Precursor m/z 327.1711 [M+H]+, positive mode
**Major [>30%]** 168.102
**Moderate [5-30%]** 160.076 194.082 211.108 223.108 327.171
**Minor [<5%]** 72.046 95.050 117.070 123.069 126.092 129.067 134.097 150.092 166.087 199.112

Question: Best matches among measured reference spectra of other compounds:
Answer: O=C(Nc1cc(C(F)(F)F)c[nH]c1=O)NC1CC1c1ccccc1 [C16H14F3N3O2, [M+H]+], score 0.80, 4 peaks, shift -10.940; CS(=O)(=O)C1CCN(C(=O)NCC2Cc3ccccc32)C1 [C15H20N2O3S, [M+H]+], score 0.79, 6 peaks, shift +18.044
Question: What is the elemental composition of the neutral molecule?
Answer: C19H22N2O3
Question: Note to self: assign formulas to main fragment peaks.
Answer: 223.108 C11H15N2O3+; 211.108 C10H15N2O3+; 194.082 C10H12NO3+; 168.102 C9H14NO2+; 160.076 C10H10NO+; 129.067 C5H9N2O2+; 117.070 C9H9+; 95.050 C6H7O+
Question: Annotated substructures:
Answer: urea; benzene ring; morpholine; furan
Question: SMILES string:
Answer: Cc1ccc(C2CN(C(=O)NCC3Cc4ccccc43)CCO2)o1
Question: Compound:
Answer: N-({bicyclo[4.2.0]octa-1,3,5-trien-7-yl}methyl)-2-(5-methylfuran-2-yl)morpholine-4-carboxamide
Question: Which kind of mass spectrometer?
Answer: Bruker timsTOF Pro 2
Question: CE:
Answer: 20 eV
Question: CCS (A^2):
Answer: 176.2
